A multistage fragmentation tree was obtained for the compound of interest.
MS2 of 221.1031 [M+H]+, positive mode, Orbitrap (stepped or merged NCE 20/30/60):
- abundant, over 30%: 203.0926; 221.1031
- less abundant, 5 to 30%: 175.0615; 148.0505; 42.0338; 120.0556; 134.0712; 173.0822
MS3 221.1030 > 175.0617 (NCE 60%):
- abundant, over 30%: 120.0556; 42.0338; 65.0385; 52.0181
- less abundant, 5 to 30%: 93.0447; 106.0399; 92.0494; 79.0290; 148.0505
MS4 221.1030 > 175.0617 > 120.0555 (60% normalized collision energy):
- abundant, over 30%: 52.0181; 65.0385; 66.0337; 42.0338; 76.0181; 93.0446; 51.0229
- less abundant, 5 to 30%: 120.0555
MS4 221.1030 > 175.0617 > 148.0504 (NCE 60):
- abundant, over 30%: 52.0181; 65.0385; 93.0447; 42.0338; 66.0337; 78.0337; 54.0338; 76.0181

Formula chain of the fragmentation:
C10H13N4O2+ -(C2H6O)-> C8H7N4O+ -(C2HNO)-> C6H6N3+
C10H13N4O2+ -(C2H6O)-> C8H7N4O+ -(CHN)-> C7H6N3O+
1. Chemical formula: C10H12N4O2
2. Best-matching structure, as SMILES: CCn1cc(-c2nn(C)cc2C(=O)O)cn1
